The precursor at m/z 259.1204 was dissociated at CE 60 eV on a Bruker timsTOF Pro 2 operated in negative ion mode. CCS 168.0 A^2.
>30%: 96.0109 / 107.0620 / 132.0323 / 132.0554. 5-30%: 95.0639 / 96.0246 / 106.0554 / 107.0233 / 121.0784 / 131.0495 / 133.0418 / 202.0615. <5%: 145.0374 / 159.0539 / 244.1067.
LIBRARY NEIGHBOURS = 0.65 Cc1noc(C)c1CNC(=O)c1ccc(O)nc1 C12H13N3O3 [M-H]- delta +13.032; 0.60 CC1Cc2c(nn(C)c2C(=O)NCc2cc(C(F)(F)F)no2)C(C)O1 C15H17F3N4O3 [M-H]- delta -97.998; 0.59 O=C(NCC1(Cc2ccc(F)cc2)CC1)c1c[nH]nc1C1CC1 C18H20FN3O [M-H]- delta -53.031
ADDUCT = [M-H]-
CANDIDATE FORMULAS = C13H16N4O2 (+1.3 ppm), C10H17FN4O3 (-3.0 ppm), C12H21ClN2O2 (-5.7 ppm), C12H20O6 (+6.5 ppm); 11 CHNOPSFCl formulas within 10 ppm
FORMULA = C13H16N4O2
FRAGMENTS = 132.0554 C7H6N3-, 132.0323 C7H4N2O-, 107.0620 C6H7N2-
SMILES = Cc1cc(CNC(=O)c2cc(C3CC3)n(C)n2)on1
